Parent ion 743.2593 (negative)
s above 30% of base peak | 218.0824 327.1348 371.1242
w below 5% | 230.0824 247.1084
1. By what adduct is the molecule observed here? [2M-H]-
2. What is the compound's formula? C19H20N2O6
3. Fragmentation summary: 371.1242 C19H19N2O6-; 327.1348 C18H19N2O4-; 218.0824 C12H12NO3-
4. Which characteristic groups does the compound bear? carboxylic acid, amide, lactam, methoxy, benzene ring, furan
5. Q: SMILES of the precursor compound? COc1ccc(CNC(=O)C2CC(=O)N(Cc3ccco3)C2)cc1C(=O)O
6. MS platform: Bruker timsTOF Pro 2
7. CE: 40 eV
8. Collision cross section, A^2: 263.2
